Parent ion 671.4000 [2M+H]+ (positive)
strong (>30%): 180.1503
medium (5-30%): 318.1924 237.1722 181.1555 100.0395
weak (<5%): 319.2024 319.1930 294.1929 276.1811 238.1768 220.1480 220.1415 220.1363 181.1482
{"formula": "C16H25N5O3", "precursor_ion": "C32H51N10O6+", "fragments": "318.1924 C16H24N5O2+, 237.1722 C12H21N4O+, 180.1503 C10H18N3+, 100.0395 C4H6NO2+", "rdbe": "7", "smiles": "CC(=O)NCC(=O)NCC(=O)Nc1cc(CC2CCCCC2)n[nH]1", "instrument": "Bruker timsTOF Pro 2", "collision_energy": "60 eV", "ccs": "259.1"}
